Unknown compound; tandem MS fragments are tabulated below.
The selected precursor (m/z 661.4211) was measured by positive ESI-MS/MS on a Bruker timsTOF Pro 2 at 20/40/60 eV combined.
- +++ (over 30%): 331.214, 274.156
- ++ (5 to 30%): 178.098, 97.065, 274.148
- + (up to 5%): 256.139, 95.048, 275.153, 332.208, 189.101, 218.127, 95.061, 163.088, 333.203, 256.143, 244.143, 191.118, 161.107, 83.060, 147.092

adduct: [2M+H]+
formula: C18H26N4O2
smiles: Cn1ccnc1C1C(NCC2=CCCOC2)CCC(=O)N1C1CC1
